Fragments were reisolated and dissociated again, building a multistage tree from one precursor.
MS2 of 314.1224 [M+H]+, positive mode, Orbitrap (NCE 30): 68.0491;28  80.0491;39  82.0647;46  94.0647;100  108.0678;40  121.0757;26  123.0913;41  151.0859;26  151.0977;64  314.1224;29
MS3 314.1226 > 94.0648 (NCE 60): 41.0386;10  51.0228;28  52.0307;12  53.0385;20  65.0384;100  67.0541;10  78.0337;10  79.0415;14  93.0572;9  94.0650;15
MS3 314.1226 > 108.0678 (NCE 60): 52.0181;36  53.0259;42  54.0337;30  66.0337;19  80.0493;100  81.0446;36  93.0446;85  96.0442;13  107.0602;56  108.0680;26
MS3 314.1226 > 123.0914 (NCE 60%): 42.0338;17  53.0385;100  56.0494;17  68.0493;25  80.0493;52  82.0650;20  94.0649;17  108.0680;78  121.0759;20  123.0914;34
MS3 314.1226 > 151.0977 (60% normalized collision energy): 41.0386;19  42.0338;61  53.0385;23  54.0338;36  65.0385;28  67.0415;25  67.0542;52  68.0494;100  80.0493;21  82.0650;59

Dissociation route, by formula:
C13H15F3N5O+ -(C7H7F3N4O)-> C6H8N+
C13H15F3N5O+ -(C6H4F3N3O)-> C7H11N2+
C13H15F3N5O+ -(C6H4F3NO)-> C7H11N4+
Provide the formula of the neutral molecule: C13H14F3N5O. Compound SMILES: FC(F)(F)c1cccc(OC2CN(CCn3ccnn3)C2)n1.
